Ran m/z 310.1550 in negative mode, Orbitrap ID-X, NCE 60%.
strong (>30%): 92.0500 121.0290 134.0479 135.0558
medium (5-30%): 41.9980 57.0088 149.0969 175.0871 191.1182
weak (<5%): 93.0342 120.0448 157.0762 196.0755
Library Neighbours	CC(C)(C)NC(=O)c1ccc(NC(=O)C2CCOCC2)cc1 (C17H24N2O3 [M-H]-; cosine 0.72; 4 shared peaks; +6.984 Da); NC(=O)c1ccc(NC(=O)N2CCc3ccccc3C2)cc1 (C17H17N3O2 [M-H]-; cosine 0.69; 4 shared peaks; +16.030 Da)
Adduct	[M-H]-
Candidate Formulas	C13H21F4N3O (+0.6 ppm), C13H22ClN7 (-0.8 ppm), C8H19F2N9O2 (-2.3 ppm), C12H26ClN3O4 (+3.5 ppm), C18H21N3O2 (-3.5 ppm); 13 CHNOPSFCl formulas within 5 ppm
Formula	C18H21N3O2
Fragments	135.0558 C7H7N2O-, 134.0479 C7H6N2O-, 92.0500 C6H6N-
Smiles	CC(C)(C)N(NC(=O)Nc1ccccc1)C(=O)c1ccccc1
